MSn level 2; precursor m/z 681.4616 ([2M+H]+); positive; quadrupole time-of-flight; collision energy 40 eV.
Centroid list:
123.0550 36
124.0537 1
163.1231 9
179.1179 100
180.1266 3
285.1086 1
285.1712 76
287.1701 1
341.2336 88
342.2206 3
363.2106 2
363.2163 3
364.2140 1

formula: C20H28N4O
name: 1-(1-tert-butyl-5-ethyl-1H-pyrazole-4-carbonyl)-N-phenylpyrrolidin-3-amine
smiles: CCc1c(C(=O)N2CCC(Nc3ccccc3)C2)cnn1C(C)(C)C
